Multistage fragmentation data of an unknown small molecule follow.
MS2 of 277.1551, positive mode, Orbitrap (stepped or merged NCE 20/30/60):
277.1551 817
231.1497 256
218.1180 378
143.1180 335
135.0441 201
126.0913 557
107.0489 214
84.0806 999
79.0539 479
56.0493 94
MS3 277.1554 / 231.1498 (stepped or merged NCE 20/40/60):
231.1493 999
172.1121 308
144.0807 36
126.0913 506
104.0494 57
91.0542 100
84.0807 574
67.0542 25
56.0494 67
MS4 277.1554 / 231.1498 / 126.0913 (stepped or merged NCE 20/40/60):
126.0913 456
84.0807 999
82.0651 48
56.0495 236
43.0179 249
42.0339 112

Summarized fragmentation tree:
C15H21N2O3+, minus CH2O2 gives C14H19N2O+, minus C7H7N gives C7H12NO+
{"adduct": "[M+H]+", "formula": "C15H20N2O3", "smiles": "C1CCC(NC(C)=O)CN1C(C(=O)O)c1ccccc1"}
